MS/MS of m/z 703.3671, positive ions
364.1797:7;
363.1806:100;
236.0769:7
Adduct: [2M+Na]+. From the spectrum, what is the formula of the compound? C19H24N4O2. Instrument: Bruker timsTOF Pro 2. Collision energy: 40 eV. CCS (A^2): 260.5.
